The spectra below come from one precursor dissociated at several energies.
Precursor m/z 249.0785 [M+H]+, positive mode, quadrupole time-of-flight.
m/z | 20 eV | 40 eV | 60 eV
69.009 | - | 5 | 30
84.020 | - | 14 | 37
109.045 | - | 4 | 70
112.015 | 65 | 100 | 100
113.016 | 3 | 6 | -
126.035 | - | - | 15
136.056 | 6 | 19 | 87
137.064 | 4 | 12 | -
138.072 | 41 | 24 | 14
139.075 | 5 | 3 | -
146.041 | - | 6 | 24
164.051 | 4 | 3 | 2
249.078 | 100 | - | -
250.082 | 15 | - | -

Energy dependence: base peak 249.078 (C11H10FN4O2+) at low CE -> 112.015 (C3H2N3O2+) at high CE.
1. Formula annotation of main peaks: 146.041 C9H5FN+; 138.072 C8H9FN+; 137.064 C8H8FN+; 136.056 C8H7FN+; 112.015 C3H2N3O2+; 109.045 C7H6F+; 84.020 C2H2N3O+; 69.009 C2HN2O+
2. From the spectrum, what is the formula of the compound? C11H9FN4O2
3. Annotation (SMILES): O=C(c1nc(=O)[nH][nH]1)N1CCc2ccc(F)cc21
4. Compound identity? 5-(6-fluoro-2,3-dihydro-1H-indole-1-carbonyl)-2,3-dihydro-1H-1,2,4-triazol-3-one
